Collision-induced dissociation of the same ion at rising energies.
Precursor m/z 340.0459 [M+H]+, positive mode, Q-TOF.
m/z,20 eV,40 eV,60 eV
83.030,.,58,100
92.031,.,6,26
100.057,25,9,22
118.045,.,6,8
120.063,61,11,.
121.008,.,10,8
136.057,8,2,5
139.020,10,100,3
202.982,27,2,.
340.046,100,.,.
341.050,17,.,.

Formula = C12H12F3NO5S
Smiles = O=C(O)c1ccc(S(=O)(=O)N2CCC(O)C(F)(F)C2)cc1F
